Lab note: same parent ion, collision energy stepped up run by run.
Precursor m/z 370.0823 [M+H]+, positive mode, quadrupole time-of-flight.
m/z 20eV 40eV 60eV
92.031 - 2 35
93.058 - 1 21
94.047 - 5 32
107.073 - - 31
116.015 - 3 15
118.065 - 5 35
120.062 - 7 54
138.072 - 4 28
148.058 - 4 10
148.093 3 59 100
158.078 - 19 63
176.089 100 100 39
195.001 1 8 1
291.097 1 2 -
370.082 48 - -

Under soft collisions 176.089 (C8H12F2NO+) leads; under hard collisions 148.093 (C7H12F2N+) leads.
Q: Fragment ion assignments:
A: 176.089 C8H12F2NO+, 158.078 C8H10F2N+, 148.093 C7H12F2N+, 148.058 C6H8F2NO+, 138.072 C8H9FN+, 120.062 C5H8F2N+, 94.047 C3H6F2N+, 92.031 C3H4F2N+
Q: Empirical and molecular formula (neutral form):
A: C11H17F2N5O3S2
Q: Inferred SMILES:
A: C(=O)(Nc1nnc(NS(C)(=O)=O)s1)C1CCN(CC(F)F)CC1
Q: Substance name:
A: 1-(2,2-difluoroethyl)-N-(5-methanesulfonamido-1,3,4-thiadiazol-2-yl)piperidine-4-carboxamide
